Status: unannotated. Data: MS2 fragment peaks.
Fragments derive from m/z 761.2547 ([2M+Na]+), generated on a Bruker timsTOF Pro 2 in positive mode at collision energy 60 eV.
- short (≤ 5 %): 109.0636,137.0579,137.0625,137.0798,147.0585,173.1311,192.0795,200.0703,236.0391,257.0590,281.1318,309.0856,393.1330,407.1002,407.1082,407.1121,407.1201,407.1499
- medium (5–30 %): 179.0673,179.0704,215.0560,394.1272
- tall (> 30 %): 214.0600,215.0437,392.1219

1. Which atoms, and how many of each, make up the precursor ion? C38H38N6NaO10+
2. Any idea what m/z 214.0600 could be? C11H8N3O2+
3. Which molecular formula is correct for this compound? C19H19N3O5
4. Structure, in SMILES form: COc1ccc(C(CC(=O)O)NC(=O)Cn2c(=O)[nH]c3ccccc32)cc1
